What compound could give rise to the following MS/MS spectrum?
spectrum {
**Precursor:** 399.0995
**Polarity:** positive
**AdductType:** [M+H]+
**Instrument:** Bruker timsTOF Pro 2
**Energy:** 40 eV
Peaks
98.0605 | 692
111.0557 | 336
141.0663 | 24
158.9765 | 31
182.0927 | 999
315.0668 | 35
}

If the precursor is [M+H]+, then M = 399.0995 - 1.0073 = 398.0922 Da.
Mass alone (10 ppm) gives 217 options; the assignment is C17H20Cl2N4O3, error +2.5 ppm, RDBE 9.
Key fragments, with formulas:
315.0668 C14H17Cl2N2O2+, loss of C3H4N2O
182.0927 C8H12N3O2+, loss of C9H9Cl2NO
158.9765 C7H5Cl2+, loss of C10H16N4O3
111.0557 C5H7N2O+, loss of C12H14Cl2N2O2
98.0605 C5H8NO+, loss of C12H13Cl2N3O2
Fragment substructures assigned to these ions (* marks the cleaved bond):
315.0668 *C1CN(CC(=O)N(C)Cc2cc(Cl)cc(Cl)c2)CCO1
182.0927 *CN1CCOC(c2nnc(C)o2)C1
158.9765 *Cc1cc(Cl)cc(Cl)c1
111.0557 *CC(*)c1nnc(C)o1
The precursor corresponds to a C17H20Cl2N4O3 species with structure Cc1nnc(C2CN(CC(=O)N(C)Cc3cc(Cl)cc(Cl)c3)CCO2)o1.
